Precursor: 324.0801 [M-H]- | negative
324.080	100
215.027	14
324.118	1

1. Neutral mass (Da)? 325.0885
2. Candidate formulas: C10H12FN9OS (+1.3 ppm), C10H17F5NO3P (+2.3 ppm), C11H20ClN3O4S (+3.3 ppm), C17H15N3O2S (-3.4 ppm), C10H20N3O5PS (+3.8 ppm); 33 CHNOPSFCl formulas within 5 ppm
3. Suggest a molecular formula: C17H15N3O2S
4. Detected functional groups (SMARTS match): amide; methoxy; pyridine; thiophene
5. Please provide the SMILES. COc1ccc(C(=O)NCc2ccnc(-c3cccs3)c2)cn1
6. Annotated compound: 6-methoxy-N-((2-(thiophen-2-yl)pyridin-4-yl)methyl)nicotinamide
7. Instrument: Orbitrap ID-X
8. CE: NCE 20
